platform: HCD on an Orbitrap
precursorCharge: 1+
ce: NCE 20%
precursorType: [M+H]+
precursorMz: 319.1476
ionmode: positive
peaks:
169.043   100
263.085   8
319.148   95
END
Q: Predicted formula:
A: C17H22N2O2S
Q: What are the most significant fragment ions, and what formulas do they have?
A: 263.085 C13H15N2O2S+, 169.043 C7H9N2OS+
Q: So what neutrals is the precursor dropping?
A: C4H8 (butene) to 263.085
Q: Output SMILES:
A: CC(C)(C)c1ccc(OCCSc2nc(=O)cc(C)[nH]2)cc1
